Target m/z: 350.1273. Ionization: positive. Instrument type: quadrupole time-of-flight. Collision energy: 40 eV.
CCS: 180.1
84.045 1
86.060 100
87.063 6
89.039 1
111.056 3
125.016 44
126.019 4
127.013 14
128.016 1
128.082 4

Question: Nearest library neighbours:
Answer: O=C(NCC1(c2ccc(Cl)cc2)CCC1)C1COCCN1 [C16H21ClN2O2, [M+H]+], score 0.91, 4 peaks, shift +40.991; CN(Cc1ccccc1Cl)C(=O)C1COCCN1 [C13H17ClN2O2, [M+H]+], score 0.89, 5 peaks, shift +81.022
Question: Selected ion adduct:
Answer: [M+H]+
Question: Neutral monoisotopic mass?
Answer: 349.1193
Question: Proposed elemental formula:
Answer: C17H20ClN3O3
Question: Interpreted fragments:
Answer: 128.082 C5H10N3O+, 125.016 C7H6Cl+, 86.060 C4H8NO+
Question: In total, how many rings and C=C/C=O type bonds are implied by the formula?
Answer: 9
Question: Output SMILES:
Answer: CC(C)c1nc(C2COCCN2C(=O)Cc2cccc(Cl)c2)no1
Question: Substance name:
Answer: 2-(3-chlorophenyl)-1-{3-[5-(propan-2-yl)-1,2,4-oxadiazol-3-yl]morpholin-4-yl}ethan-1-one
